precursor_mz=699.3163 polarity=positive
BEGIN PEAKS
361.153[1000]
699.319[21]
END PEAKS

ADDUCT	[2M+Na]+
NEUTRAL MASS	338.1630
FORMULA	C20H22N2O3
INSTRUMENT	Bruker timsTOF Pro 2
COLLISION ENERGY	stepped 20/40/60 eV
CCS	271.7
